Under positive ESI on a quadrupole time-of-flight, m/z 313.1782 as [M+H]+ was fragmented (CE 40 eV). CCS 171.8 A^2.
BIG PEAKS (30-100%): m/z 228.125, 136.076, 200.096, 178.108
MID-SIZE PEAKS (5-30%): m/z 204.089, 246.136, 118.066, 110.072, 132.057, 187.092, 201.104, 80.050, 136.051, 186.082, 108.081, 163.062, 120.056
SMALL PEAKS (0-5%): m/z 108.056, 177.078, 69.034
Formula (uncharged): C16H20N6O. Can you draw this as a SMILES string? Cn1cc(-c2nn(C)cc2NC(=O)CCCn2cccc2)cn1.
